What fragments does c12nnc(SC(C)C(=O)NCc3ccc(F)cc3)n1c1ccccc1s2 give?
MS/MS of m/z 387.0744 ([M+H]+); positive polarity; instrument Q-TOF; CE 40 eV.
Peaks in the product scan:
234.0158 : 100 = C10H8N3S2+; 109.0451 : 88 = C7H6F+; 262.0107 : 27 = C11H8N3OS2+; 149.0174 : 25; 176.0305 : 12; 191.9814 : 7; 192.9889 : 7; 208.0002 : 6 = C8H6N3S2+; 165.9787 : 4; 123.0610 : 4; 175.0330 : 3; 177.9783 : 3; 83.0296 : 3; 152.0873 : 3 = C9H11FN+
